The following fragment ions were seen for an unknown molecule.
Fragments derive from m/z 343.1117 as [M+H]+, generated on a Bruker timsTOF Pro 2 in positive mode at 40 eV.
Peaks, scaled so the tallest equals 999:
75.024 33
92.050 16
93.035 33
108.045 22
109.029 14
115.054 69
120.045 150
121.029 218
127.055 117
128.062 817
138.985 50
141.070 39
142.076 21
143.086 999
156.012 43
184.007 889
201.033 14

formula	C18H18N2O3S
smiles	NS(=O)(=O)c1ccc(C(=O)NC2C3CCc4ccccc4C32)cc1
